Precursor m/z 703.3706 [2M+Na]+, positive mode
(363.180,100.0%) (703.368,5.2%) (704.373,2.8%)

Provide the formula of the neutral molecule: C19H24N4O2. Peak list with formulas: 363.180 C19H24N4NaO2+. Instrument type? Bruker timsTOF Pro 2. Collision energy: 20 eV. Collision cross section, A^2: 285.1.
